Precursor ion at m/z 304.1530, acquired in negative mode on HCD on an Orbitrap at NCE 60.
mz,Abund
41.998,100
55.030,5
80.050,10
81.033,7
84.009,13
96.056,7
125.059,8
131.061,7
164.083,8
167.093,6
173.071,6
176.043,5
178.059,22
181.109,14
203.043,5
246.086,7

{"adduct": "[M-H]-", "neutral_mass": "305.1600", "formula": "C13H19N7O2", "fragments": "181.109 C8H13N4O-, 164.083 C8H10N3O-, 96.056 C4H6N3-, 80.050 C5H6N-, 41.998 CNO-", "diagnostic_ions": "41.998 = cyanate", "smiles": "COCc1nc2n(n1)CC(NC(=O)Nc1cnn(C)c1)CC2"}
